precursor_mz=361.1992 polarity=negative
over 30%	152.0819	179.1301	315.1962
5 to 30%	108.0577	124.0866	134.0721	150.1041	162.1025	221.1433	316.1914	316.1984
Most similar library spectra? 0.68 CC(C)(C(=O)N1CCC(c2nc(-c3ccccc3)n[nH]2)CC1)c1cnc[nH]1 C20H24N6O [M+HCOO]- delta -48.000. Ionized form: [M+HCOO]-. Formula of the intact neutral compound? C16H24N6O. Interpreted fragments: 315.1962 C16H23N6O-, 179.1301 C9H15N4-, 162.1025 C9H12N3-, 152.0819 C7H10N3O-, 150.1041 C8H12N3-. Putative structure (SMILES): C1Cc2nnc(C(C)C)n2CC1NC(=O)CCc1cnn(C)c1. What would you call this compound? 3-(1-methyl-1H-pyrazol-4-yl)-N-[3-(propan-2-yl)-5H,6H,7H,8H-[1,2,4]triazolo[4,3-a]pyridin-6-yl]propanamide. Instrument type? Bruker timsTOF Pro 2. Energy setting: 40 eV. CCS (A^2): 186.0.
